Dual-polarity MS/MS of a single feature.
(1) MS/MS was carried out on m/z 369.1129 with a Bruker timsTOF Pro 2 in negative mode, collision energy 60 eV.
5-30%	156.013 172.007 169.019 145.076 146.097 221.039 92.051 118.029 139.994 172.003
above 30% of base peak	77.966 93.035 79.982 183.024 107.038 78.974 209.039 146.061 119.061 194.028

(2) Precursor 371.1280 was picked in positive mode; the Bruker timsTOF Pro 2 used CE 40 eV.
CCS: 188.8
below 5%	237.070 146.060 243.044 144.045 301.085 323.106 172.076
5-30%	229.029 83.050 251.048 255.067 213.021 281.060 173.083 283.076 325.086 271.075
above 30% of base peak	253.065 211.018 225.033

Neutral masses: 370.1202 from 369.1129 as [M-H]-; 370.1207 from 371.1280 as [M+H]+.
formula: C16H22N2O6S
fragments: from the [M-H]- precursor, 183.024 C7H7N2O2S-, 107.038 C6H5NO-, 93.035 C6H5O-, 79.982 H2NO2S-, 77.966 NO2S-
smiles: C1N(c2ccc(S(N)(=O)=O)cc2C(=O)O)CC(CC)OC12CCOC2
